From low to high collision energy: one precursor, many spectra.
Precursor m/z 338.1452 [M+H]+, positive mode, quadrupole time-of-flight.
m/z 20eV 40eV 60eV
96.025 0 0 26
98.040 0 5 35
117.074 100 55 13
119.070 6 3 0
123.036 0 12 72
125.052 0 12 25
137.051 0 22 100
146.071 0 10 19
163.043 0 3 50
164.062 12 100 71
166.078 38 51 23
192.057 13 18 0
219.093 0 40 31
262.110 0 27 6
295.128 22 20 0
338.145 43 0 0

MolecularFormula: C15H20FN5OS. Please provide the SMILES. CCSC(C(=O)Nc1cc(-n2nnnc2C)ccc1F)C(C)C.
